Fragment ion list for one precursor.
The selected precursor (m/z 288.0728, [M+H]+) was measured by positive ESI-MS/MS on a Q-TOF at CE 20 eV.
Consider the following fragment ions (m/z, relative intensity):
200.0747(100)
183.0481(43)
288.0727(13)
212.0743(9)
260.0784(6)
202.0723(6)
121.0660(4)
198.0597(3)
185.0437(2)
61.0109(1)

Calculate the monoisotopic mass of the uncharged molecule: 287.0650. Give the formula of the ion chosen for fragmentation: C12H18NO3S2+. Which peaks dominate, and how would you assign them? 260.0784 C11H18NO2S2+, 212.0743 C10H14NO2S+, 200.0747 C9H14NO2S+, 198.0597 C9H12NO2S+, 183.0481 C9H11O2S+. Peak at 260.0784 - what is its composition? C11H18NO2S2+. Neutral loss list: CO (carbon monoxide) to 260.0784. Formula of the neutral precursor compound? C12H17NO3S2. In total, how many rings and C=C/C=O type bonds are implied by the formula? 5. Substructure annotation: amide; thioether; benzene ring. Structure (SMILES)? CSCC(=O)NCCc1ccc(S(C)(=O)=O)cc1.
